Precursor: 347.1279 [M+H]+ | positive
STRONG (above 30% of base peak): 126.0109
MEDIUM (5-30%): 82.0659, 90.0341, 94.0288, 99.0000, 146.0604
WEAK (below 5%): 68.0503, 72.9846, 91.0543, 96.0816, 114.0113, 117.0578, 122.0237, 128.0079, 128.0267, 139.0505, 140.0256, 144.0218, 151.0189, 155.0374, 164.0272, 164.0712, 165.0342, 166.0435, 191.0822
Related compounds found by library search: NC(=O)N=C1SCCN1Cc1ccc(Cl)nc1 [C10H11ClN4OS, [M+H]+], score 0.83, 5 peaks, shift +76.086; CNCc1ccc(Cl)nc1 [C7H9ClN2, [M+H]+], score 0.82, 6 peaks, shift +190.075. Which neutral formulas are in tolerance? C17H19ClN4O2 (+2.8 ppm), C11H20F2N2O8 (+5.3 ppm), C16H20F2O6 (-6.3 ppm), C14H25ClF2O3S (+7.3 ppm); 88 CHNOPSFCl formulas within 10 ppm. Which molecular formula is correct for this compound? C17H19ClN4O2. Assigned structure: NC(=O)c1cc(OC2CCN(Cc3ccc(Cl)cn3)CC2)ccn1. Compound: 4-({1-[(5-chloropyridin-2-yl)methyl]piperidin-4-yl}oxy)pyridine-2-carboxamide. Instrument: Bruker timsTOF Pro 2. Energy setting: 60 eV.
